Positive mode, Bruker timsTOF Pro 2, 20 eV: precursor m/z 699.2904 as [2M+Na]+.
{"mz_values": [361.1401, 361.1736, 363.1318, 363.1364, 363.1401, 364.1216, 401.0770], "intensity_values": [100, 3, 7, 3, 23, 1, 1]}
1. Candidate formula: C16H23ClN4O2
